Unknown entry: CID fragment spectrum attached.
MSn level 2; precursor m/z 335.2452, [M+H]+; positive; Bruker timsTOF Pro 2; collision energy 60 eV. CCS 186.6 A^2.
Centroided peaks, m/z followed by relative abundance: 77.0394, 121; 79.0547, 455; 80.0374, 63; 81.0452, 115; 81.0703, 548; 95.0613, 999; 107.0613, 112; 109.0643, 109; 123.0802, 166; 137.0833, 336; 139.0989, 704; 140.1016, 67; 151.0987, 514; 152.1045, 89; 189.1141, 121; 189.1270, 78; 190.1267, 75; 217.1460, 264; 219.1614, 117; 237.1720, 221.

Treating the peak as [M+H]+ leaves a neutral of 335.2452 - 1.0073 = 334.2379 Da.
Candidates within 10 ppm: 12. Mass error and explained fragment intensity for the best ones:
C11H30N10S +1.1 ppm, 63%
C16H35N2O3P -1.8 ppm, 54%
C18H30N4O2 +3.1 ppm, 97%
C13H28F2N8 -7.7 ppm, 66%
C11H27FN10O +7.7 ppm, 76%
Top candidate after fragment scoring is C18H30N4O2 at +3.1 ppm with RDBE 6.
Can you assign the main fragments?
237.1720 C12H21N4O+, loss of C6H10O
219.1614 C12H19N4+, loss of C6H12O2
217.1460 C12H17N4+, loss of C6H14O2
189.1141 C10H13N4+, loss of C8H18O2
151.0987 C7H11N4+, loss of C11H20O2
139.0989 C6H11N4+, loss of C12H20O2
137.0833 C6H9N4+, loss of C12H22O2
81.0703 C6H9+, loss of C12H22N4O2
79.0547 C6H7+, loss of C12H24N4O2
Substructure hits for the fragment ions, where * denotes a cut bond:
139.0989 *N(C)c1cc(N(*)C)ncn1
137.0833 *N(C)c1cc(N(*)C)ncn1
Identified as 1-{[(6-{[(1-hydroxycyclopentyl)methyl](methyl)amino}pyrimidin-4-yl)(methyl)amino]methyl}cyclopentan-1-ol (C18H30N4O2); SMILES: C1(O)(CN(C)c2cc(N(C)CC3(O)CCCC3)ncn2)CCCC1
